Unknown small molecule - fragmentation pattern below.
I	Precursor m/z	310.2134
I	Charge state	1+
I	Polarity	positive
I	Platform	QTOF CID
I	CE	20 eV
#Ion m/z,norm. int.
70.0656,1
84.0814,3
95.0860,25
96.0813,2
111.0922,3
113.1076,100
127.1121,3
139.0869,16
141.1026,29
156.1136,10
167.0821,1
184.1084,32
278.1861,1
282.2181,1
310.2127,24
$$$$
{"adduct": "[M+H]+", "formula": "C16H27N3O3", "name": "4-cyclopropyl-N-[4-(methoxymethyl)cyclohexyl]-3-oxopiperazine-1-carboxamide", "smiles": "COCC1CCC(NC(=O)N2CCN(C3CC3)C(=O)C2)CC1"}
